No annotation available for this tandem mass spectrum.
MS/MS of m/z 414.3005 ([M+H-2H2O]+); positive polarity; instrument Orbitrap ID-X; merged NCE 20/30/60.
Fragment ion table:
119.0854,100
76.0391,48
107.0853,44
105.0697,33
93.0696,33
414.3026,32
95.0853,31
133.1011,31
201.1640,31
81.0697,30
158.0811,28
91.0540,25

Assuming [M+H-2H2O]+, what neutral mass results? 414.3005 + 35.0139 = 449.3144 Da.
Q: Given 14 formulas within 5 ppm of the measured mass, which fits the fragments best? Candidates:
C26H43NO5 +0.5 ppm, 100%
C23H44FNO6 -2.0 ppm, 93%
C20H44N5O4P +2.8 ppm, 94%
C19H40FN7O4 +3.9 ppm, 94%
C26H43NO5 explains m/z 158.0811 as C7H12NO3+, a fragment for which C20H44N5O4P has no subformula.
Fragment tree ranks C26H43NO5 first (+0.5 ppm, RDBE 6).
Observed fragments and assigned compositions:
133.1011 C10H13+, loss of C16H27NO3
119.0854 C9H11+, loss of C17H29NO3
107.0853 C8H11+, loss of C18H29NO3
105.0697 C8H9+, loss of C18H31NO3
95.0853 C7H11+, loss of C19H29NO3
93.0696 C7H9+, loss of C19H31NO3
76.0391 C2H6NO2+, loss of C24H34O
Structural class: Steroids and steroid derivatives / Bile acids, alcohols and derivatives
ID: CC(CCC(=O)NCC(=O)O)C1CCC2C3C(O)CC4CC(O)CCC4(C)C3CCC12C  FORMULA: C26H43NO5
